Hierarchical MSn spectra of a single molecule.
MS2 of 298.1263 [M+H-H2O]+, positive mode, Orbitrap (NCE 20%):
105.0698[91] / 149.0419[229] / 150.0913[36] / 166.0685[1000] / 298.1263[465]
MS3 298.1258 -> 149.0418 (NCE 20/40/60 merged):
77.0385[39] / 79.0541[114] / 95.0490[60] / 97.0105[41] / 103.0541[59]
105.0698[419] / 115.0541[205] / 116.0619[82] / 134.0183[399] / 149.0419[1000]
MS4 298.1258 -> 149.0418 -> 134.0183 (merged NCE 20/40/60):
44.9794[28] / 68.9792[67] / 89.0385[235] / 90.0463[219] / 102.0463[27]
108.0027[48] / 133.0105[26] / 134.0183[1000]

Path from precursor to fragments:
C18H20NOS+ -(C9H11NO)-> C9H9S+ -(CH3)-> C8H6S+
Q: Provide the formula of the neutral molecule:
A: C18H21NO2S
Q: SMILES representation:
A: Cc1cccc(CC(=O)NCC2(O)CCCc3sccc32)c1
Q: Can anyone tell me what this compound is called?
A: N-[(4-hydroxy-4,5,6,7-tetrahydro-1-benzothiophen-4-yl)methyl]-2-(3-methylphenyl)acetamide
